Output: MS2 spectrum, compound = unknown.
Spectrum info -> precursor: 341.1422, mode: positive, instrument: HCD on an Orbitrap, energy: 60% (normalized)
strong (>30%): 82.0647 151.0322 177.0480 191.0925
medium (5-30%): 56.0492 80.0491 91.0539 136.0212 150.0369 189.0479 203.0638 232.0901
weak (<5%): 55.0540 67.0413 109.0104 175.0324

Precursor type [M+H]+; M(neutral) = 341.1422 - 1.0073 = 340.1349 Da.
5 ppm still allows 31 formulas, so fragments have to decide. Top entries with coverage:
C10H16N10O4 -2.0 ppm, 89%
C11H17FN10S +2.0 ppm, 86%
C18H20N4OS -2.5 ppm, 100%
Anyone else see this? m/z 151.0322 fits C7H7N2S+ from C18H20N4OS but nothing from C10H16N10O4.
Highest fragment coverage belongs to C18H20N4OS, which deviates by -2.5 ppm and has RDBE 11.
Reading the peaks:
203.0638 C11H11N2S+, loss of C7H10N2O
177.0480 C9H9N2S+, loss of C9H12N2O
151.0322 C7H7N2S+, loss of C11H14N2O
82.0647 C5H8N+, loss of C13H13N3OS
80.0491 C5H6N+, loss of C13H15N3OS
The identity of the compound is c1ccc2sc(N3CCN(Cc4cc(C5CC5)on4)CC3)nc2c1, formula C18H20N4OS.
